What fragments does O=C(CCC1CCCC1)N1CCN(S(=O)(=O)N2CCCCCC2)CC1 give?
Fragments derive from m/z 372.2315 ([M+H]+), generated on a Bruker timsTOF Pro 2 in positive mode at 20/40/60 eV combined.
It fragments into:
# major [>30%]
100.113 [C6H14N+] / 149.039 / 248.143 / 372.232 [C18H34N3O3S+]
# moderate [5-30%]
79.054 [C6H7+] / 81.070 [C6H9+] / 83.061 [C4H7N2+] / 85.076 [C4H9N2+] / 107.086 [C8H11+] / 250.140
# minor [<5%]
77.039 [C6H5+] / 91.055 [C7H7+] / 97.102 [C7H13+] / 98.097 [C6H12N+] / 125.097 [C8H13O+] / 151.035
Collision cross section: 193.4
